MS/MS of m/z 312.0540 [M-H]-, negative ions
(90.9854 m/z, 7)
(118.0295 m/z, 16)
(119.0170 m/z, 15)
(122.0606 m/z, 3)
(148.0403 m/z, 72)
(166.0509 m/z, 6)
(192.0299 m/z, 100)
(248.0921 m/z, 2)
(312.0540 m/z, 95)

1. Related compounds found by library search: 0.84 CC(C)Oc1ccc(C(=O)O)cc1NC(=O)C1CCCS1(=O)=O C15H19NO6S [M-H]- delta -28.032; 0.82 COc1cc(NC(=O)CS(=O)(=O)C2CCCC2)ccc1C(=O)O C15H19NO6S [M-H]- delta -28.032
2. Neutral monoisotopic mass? 313.0620
3. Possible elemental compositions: C13H15NO6S (-2.3 ppm), C9H9ClFN9O (+3.2 ppm), C17H7N5O2 (+4.2 ppm), C9H17ClN3O5P (+5.9 ppm); 62 CHNOPSFCl formulas within 10 ppm
4. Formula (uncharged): C13H15NO6S
5. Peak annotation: 192.0299 C9H6NO4-, 148.0403 C8H6NO2-, 118.0295 C7H4NO-
6. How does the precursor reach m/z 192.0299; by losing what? C4H8O2S
7. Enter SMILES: COc1cc(NC(=O)C2CCCS2(=O)=O)ccc1C(=O)O
8. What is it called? 4-(1,1-dioxo-1lambda6-thiolane-2-amido)-2-methoxybenzoic acid
9. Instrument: Bruker timsTOF Pro 2
10. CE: 20 eV
11. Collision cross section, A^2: 182.9
